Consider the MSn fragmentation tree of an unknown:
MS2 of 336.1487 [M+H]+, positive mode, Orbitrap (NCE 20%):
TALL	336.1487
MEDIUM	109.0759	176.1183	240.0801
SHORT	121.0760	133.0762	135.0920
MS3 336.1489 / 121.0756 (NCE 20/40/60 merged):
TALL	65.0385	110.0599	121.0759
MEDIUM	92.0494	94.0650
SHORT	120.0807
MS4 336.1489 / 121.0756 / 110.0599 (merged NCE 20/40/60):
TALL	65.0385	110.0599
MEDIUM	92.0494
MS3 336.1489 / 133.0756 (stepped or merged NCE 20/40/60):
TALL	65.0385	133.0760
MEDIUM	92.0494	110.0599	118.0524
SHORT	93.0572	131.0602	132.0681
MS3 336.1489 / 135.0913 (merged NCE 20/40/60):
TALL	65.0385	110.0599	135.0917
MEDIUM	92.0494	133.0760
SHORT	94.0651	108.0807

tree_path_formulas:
C15H22N5O2S+, minus C8H13N3O2S gives C7H9N2+
C15H22N5O2S+, minus C7H13N3O2S gives C8H9N2+
C15H22N5O2S+, minus C7H11N3O2S gives C8H11N2+
{"formula": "C15H21N5O2S", "smiles": "Cc1ccnc(N2CCN(S(=O)(=O)c3c(C)cnn3C)CC2)c1", "name": "1-[(1,4-dimethyl-1H-pyrazol-5-yl)sulfonyl]-4-(4-methylpyridin-2-yl)piperazine"}
